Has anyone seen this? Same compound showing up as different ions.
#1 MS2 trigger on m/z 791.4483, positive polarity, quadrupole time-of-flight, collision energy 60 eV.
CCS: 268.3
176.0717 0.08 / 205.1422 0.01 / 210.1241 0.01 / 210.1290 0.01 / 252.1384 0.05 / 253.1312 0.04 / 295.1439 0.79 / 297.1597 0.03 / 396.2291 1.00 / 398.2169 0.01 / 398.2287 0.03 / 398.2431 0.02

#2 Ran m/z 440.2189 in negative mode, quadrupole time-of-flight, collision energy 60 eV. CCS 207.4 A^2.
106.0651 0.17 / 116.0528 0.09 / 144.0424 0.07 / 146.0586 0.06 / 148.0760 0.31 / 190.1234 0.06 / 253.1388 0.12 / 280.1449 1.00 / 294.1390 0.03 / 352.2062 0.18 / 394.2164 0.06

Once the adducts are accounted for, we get 395.2205 from 791.4483 as [2M+H]+, 395.2207 from 440.2189 as [M+HCOO]-.
{"formula": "C23H29N3O3", "fragments": "from the [M+HCOO]- precursor, 394.2164 C23H28N3O3-, 352.2062 C21H26N3O2-, 280.1449 C17H18N3O-, 148.0760 C9H10NO-, 106.0651 C7H8N-", "smiles": "CC(=O)Nc1cc(C(=O)NCc2cccc(CN3CCOC(C)C3)c2)ccc1C", "name": "3-acetamido-4-methyl-N-({3-[(2-methylmorpholin-4-yl)methyl]phenyl}methyl)benzamide"}
